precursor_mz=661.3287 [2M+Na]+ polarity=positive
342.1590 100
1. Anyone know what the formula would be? C17H22FN3O2
2. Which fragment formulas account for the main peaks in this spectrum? 342.1590 C17H22FN3NaO2+
3. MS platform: Bruker timsTOF Pro 2
4. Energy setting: 20 eV
5. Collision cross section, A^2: 244.3
